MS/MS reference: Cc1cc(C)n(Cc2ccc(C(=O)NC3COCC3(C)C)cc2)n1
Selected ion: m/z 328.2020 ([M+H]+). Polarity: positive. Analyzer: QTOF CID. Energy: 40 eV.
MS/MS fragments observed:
**tall** 91.055 [C7H7+],106.066 [C7H8N+],119.050 [C8H7O+],134.061 [C8H8NO+]
**medium** 97.065 [C6H9O+],105.070,114.092 [C6H12NO+],118.042,132.081 [C9H10N+],160.076 [C10H10NO+],184.113 [C13H14N+],185.110 [C12H13N2+],232.133 [C14H18NO2+]
